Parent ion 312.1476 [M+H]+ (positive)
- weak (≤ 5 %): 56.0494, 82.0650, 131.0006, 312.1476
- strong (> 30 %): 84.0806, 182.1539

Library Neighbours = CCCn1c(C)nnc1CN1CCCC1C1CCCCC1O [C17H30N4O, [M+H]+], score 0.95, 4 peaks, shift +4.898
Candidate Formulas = C10H19F2N5O4 (-0.6 ppm), C15H22ClN3O2 (+0.9 ppm), C8H22ClN9S (-1.3 ppm), C11H23FN3O4P (-2.2 ppm), C13H26FNO2S2 (+4.6 ppm); 14 CHNOPSFCl formulas within 5 ppm
Formula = C15H22ClN3O2
Fragments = 182.1539 C11H20NO+; 131.0006 C4H4ClN2O+; 84.0806 C5H10N+
Diagnostic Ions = 84.0806 = tetrahydropyridinium (piperidine type)
Rdbe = 6
Groups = amide, piperidine, pyrimidine, aryl chloride
Smiles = CC(C)(C)CC(=O)N1CCC(Oc2ncc(Cl)cn2)CC1
Instrument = Orbitrap ID-X
Collision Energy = NCE 20%
